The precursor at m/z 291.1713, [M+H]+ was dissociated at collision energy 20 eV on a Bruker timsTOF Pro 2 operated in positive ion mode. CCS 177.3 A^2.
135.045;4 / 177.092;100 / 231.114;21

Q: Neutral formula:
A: C16H22N2O3
Q: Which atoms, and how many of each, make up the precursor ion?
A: C16H23N2O3+
Q: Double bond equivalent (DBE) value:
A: 7
Q: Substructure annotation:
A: amide; lactam; benzene ring
Q: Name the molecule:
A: 1-{4-[(propan-2-yloxy)methyl]benzoyl}-1,4-diazepan-5-one
Q: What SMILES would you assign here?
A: CC(C)OCc1ccc(C(=O)N2CCNC(=O)CC2)cc1
